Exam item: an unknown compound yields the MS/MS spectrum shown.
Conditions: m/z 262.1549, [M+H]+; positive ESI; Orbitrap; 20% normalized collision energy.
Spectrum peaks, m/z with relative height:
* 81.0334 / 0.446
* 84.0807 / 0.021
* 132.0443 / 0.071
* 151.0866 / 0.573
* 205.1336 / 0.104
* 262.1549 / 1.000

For [M+H]+ the neutral molecule weighs 262.1549 - 1.0073 = 261.1476.
Against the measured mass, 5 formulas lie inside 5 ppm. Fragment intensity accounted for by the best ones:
C14H19N3O2 -0.4 ppm, 100%
C9H20ClN7 +2.9 ppm, 10%
C7H19N9S -3.0 ppm, 2%
C9H19F4N3O +4.6 ppm, 0%
C11H20FN3O3 -4.8 ppm, 38%
Fragments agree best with C14H19N3O2, which has 7 rings plus double bonds and a -0.4 ppm error.
Observed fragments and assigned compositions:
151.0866 C8H11N2O+, loss of C6H9NO
132.0443 C8H6NO+, loss of C6H14N2O
81.0334 C5H5O+, loss of C9H15N3O
The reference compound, CCn1nc(C)c(C(=O)N(C)Cc2ccoc2)c1C, has the formula C14H19N3O2.
